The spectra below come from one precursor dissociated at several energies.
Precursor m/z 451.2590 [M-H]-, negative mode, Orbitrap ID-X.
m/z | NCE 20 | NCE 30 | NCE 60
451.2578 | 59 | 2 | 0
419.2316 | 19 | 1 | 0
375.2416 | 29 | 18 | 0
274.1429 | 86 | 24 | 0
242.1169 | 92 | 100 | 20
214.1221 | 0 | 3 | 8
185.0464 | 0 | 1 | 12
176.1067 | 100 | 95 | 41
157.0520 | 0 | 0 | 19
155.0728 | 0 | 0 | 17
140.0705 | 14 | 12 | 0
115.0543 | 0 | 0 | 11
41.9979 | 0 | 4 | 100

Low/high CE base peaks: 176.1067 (C11H14NO-) / 41.9979 (CNO-).
fragments	419.2316 C26H31N2O3-; 274.1429 C16H20NO3-; 242.1169 C15H16NO2-; 176.1067 C11H14NO-; 140.0705 C7H10NO2-; 115.0543 C9H7-; 41.9979 CNO-
formula	C27H36N2O4
smiles	COC(=O)C(CC(C)C)NC(=O)C(Cc1ccccc1)NC(=O)c1ccc(C(C)(C)C)cc1
